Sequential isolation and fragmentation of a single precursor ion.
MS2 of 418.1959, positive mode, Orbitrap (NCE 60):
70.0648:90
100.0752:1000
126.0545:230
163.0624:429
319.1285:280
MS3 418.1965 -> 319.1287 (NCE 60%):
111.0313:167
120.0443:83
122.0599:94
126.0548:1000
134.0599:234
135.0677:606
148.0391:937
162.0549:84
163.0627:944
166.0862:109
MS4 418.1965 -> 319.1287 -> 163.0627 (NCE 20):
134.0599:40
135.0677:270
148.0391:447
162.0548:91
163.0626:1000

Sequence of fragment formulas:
C21H28N3O6+ -(C5H9NO)-> C16H19N2O5+ -(C7H10NO3)-> C9H9NO2+
1. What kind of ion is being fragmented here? [M+H]+
2. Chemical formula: C21H27N3O6
3. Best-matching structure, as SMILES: COc1ccc(NC(=O)Cn2cc(OC)c(=O)cc2CN2CCOCC2)cc1OC
